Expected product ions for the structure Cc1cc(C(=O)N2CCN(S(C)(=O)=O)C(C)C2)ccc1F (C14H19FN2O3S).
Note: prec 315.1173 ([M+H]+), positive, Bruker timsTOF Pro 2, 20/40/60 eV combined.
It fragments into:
137.0402   1.00 <C8H6FO+>
109.0450   0.43 <C7H6F+>
315.1177   0.08 <C14H20FN2O3S+>
83.0291   0.08
CCS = 166.1
